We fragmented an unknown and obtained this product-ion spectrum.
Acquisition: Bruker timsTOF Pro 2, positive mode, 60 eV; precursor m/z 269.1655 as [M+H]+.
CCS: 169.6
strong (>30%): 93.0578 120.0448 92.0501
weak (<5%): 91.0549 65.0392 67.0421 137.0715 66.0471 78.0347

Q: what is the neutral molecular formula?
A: C17H20N2O
Q: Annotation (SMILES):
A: CC(C)(Cc1ccccc1)NC(=O)Cc1cccnc1
Q: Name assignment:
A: N-(2-methyl-1-phenylpropan-2-yl)-2-(pyridin-3-yl)acetamide
